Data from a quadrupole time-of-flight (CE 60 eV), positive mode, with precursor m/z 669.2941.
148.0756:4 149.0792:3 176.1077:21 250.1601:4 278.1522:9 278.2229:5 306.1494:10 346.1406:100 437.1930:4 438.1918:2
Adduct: [2M+Na]+
Formula: C20H21NO3
Precursor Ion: C40H42N2NaO6+
Fragments: 346.1406 C20H21NNaO3+, 306.1494 C20H20NO2+, 278.1522 C17H21NNaO+, 250.1601 C18H20N+, 176.1077 C11H14NO+
Smiles: CCN(C(=O)C1Cc2ccccc2C(=O)O1)c1cc(C)ccc1C
